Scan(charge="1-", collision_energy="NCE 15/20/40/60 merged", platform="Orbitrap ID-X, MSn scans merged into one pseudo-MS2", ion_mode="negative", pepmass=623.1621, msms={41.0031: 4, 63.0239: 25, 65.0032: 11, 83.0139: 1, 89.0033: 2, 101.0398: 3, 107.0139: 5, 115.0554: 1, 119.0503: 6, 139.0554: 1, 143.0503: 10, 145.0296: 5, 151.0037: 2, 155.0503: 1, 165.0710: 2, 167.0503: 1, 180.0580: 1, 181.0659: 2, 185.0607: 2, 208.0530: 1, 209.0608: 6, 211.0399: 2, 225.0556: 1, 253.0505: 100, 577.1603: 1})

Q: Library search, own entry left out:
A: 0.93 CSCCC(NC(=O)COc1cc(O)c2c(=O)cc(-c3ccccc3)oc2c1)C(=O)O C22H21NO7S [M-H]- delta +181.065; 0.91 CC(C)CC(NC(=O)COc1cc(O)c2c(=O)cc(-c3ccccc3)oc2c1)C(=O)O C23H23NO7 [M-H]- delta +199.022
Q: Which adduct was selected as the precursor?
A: [M+HCOO]-
Q: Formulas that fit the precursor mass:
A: C19H37Cl2F4N4O3PS (+0.3 ppm), C27H30O14 (+0.6 ppm), C21H31F4N2O10P (-2.3 ppm), C17H31ClF4N4O11 (+4.3 ppm); 393 CHNOPSFCl formulas within 5 ppm
Q: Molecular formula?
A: C27H30O14
Q: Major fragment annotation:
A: 253.0505 C15H9O4-; 209.0608 C14H9O2-; 65.0032 C4HO-
Q: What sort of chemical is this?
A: Flavonoids
Q: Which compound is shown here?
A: Chrysin 7-O-beta-gentiobioside
Q: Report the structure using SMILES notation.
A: O=c1cc(-c2ccccc2)oc2cc(OC3OC(COC4OC(CO)C(O)C(O)C4O)C(O)C(O)C3O)cc(O)c12
Q: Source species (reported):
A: Spartium junceum
